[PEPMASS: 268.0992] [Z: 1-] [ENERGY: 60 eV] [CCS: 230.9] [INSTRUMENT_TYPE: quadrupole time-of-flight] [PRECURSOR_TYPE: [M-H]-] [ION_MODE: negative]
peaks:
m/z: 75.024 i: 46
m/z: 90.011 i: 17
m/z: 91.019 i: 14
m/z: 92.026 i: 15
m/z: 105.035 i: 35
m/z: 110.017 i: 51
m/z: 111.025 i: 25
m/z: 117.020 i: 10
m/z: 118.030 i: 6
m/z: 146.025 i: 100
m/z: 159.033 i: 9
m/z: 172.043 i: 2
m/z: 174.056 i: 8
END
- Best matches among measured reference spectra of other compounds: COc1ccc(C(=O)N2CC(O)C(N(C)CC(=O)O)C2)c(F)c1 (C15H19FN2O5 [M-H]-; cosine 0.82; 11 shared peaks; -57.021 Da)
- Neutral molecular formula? C13H16FNO4
- Precursor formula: C13H15FNO4-
- Annotate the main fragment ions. 146.025 C8H4NO2-, 111.025 C6H4FO-, 110.017 C6H3FO-, 105.035 C7H5O-, 92.026 C6H4O-, 91.019 C6H3O-, 90.011 C6H2O-, 75.024 C6H3-
- Name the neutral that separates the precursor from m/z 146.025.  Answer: C5H11FO2
- Propose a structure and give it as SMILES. COc1ccc(C(=O)NC(C(=O)O)C(C)C)c(F)c1
